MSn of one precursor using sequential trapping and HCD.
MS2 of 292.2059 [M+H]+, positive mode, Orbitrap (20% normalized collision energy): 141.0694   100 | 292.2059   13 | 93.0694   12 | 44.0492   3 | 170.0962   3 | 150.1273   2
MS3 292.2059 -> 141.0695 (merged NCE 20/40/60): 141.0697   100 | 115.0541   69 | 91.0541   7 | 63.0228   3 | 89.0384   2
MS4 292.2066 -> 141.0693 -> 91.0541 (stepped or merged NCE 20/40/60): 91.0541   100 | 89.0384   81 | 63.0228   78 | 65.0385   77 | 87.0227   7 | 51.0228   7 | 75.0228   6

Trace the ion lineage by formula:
C21H26N+ -(C10H17N)-> C11H9+ -(C4H2)-> C7H7+
Q: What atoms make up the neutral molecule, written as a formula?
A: C21H25N
Q: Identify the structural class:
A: Naphthalenes
Q: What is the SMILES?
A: CN(CC=CC#CC(C)(C)C)Cc1cccc2ccccc12
Q: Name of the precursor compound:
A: terbinafine
